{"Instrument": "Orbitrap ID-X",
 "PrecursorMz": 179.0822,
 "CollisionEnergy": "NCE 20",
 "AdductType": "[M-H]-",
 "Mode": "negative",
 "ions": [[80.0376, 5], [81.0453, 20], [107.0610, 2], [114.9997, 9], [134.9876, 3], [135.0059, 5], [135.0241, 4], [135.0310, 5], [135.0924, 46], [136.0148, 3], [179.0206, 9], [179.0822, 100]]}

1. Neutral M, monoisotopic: 180.0899
2. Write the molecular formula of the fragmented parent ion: C9H11N2O2-
3. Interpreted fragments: 135.0924 C8H11N2-, 81.0453 C4H5N2-, 80.0376 C4H4N2-
4. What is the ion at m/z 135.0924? C8H11N2-
5. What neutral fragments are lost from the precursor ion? CO2 (carbon dioxide) to 135.0924
6. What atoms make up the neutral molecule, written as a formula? C9H12N2O2
7. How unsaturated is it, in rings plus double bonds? 5
8. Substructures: carboxylic acid; imidazole
9. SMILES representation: O=C(O)CC1CCn2cncc2C1
